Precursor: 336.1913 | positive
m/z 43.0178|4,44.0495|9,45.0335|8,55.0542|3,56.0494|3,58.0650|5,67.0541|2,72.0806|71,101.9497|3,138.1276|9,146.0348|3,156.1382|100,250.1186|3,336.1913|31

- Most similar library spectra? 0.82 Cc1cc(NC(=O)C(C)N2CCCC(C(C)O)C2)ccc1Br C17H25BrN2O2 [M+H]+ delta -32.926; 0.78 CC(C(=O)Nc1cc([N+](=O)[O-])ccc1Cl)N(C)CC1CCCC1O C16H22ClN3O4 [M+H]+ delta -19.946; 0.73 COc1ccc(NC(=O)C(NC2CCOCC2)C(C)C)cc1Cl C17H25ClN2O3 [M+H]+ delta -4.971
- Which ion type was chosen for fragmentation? [M+H]+
- Mass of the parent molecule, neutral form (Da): 335.1845
- Molecular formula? C17H25N3O4
- Formula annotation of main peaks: 156.1382 C9H18NO+; 138.1276 C9H16N+; 72.0806 C4H10N+; 58.0650 C3H8N+; 56.0494 C3H6N+; 45.0335 C2H5O+; 44.0495 C2H6N+; 43.0178 C2H3O+
- 2D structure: Cc1c(NC(=O)C(C)N2CCCC(C(C)O)C2)cccc1[N+](=O)[O-]
- Which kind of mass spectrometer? Orbitrap ID-X, MSn scans merged into one pseudo-MS2
- Energy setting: NCE 20/30/40/60 merged
